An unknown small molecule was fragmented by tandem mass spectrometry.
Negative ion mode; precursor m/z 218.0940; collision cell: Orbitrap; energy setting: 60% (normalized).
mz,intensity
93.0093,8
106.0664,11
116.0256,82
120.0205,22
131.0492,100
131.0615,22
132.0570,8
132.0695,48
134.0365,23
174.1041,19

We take [M-H]-, so the intact neutral weighs 218.0940 + 1.0073 = 219.1013 Da.
Of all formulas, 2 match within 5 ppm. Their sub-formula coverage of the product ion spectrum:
C11H13N3O2 +2.3 ppm, 100%
C8H14FN3O3 -2.9 ppm, 3%
C11H13N3O2 explains the most fragment signal, so it is taken as the formula (+2.3 ppm, 7 rings plus double bonds).
Identify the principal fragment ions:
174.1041 C10H12N3-, loss of carbon dioxide (CO2)
134.0365 C6H4N3O-, loss of C5H8O
132.0570 C7H6N3-, loss of C4H6O2
116.0256 C6H2N3-, loss of C5H10O2
Cleavage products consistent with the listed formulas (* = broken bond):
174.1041 *c1cc(C)nc2c1cnn2C(C)C
132.0570 *c1cc(C)nc2c1cnn2*
The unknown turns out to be 1-Isopropyl-6-methyl-1H-pyrazolo[3,4-b]pyridine-4-carboxylic acid; its formula is C11H13N3O2 and its SMILES is Cc1cc(C(=O)O)c2cnn(C(C)C)c2n1.
